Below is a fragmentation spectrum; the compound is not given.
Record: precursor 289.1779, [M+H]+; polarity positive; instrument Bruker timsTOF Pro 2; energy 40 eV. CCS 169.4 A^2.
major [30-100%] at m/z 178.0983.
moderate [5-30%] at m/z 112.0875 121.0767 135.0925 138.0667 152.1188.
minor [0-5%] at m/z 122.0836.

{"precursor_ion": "C14H21N6O+", "formula": "C14H20N6O", "groups": "urea; imidazole; pyrazole", "smiles": "n12ccnc1CC(CNC(=O)Nc1cc(C)n(C)n1)CC2"}
